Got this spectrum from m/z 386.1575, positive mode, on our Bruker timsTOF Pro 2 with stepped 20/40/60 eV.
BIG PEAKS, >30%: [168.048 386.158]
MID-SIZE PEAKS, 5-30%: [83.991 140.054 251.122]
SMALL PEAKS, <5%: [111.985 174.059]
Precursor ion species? [M+H]+. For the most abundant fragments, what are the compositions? 251.122 C13H19N2OS+, 174.059 C7H12NO2S+, 168.048 C8H10NOS+, 140.054 C7H10NS+, 83.991 C3H2NS+. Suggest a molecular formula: C17H27N3O3S2. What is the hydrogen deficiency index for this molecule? 6. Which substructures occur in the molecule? amide; tertiary amine; piperidine; thiazole. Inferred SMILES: CC(C)(C)c1ncc(C(=O)N2CCC(N3CCS(=O)(=O)CC3)CC2)s1.
